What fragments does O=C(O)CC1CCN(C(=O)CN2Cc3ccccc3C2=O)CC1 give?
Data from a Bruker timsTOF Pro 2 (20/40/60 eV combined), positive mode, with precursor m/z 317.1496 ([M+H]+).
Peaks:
above 30% of base peak: 146.0607 [C9H8NO+]. 5-30%: 91.0545 [C7H7+], 174.0555 [C10H8NO2+]. below 5%: 119.0496 [C8H7O+], 144.1026 [C7H14NO2+], 317.1500 [C17H21N2O4+].
CCS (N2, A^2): 176.3
